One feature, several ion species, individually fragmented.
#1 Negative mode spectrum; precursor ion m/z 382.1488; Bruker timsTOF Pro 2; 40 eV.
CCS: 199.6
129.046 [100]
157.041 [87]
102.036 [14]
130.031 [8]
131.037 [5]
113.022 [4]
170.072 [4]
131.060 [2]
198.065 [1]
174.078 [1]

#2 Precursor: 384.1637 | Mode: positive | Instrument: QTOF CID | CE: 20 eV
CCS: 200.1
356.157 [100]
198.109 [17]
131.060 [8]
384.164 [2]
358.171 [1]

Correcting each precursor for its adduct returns 383.1561 from 382.1488 as [M-H]-; 383.1564 from 384.1637 as [M+H]+.
Neutral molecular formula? C20H19F2N5O
Major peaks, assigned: from the [M+H]+ precursor, 198.109 C11H14F2N+
Identify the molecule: 1-[4-(2,3-difluorophenyl)piperidin-1-yl]-2-[4-(1H-1,2,3,4-tetrazol-1-yl)phenyl]ethan-1-one
In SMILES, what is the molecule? O=C(Cc1ccc(-n2cnnn2)cc1)N1CCC(c2cccc(F)c2F)CC1
